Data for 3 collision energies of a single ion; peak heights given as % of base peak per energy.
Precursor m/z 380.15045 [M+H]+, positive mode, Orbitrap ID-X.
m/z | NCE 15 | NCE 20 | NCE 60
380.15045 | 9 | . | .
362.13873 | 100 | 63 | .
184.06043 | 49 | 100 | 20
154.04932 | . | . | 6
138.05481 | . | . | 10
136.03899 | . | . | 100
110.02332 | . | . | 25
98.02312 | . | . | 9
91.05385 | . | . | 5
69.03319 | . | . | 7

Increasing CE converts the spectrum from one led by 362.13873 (C22H20NO4+) to one led by 136.03899 (C7H6NO2+).
Question: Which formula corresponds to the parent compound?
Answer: C22H21NO5
Question: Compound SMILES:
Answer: O=C1C2C3c4ccccc4C(c4ccccc43)C2C(=O)N1C(CO)(CO)CO
